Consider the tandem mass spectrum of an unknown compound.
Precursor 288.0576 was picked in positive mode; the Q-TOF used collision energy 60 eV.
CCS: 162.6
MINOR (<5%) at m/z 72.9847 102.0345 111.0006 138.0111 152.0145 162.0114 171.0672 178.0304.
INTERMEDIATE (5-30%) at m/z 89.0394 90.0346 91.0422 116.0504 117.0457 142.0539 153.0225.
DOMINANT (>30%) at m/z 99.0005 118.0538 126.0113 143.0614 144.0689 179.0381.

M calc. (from [M+H]+): 288.0576 - 1.0073 = 287.0503 Da
Elemental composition C11H14ClN3O2S (+2.8 ppm, RDBE 6), picked from 45 formulas within 10 ppm.
The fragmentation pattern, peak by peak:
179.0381 C9H8ClN2+, loss of C2H7NO2S
153.0225 C7H6ClN2+, loss of C4H9NO2S
144.0689 C9H8N2+, loss of C2H7ClNO2S
ID: CC(c1nc2cc(Cl)ccc2[nH]1)N(C)S(C)(=O)=O  FORMULA: C11H14ClN3O2S
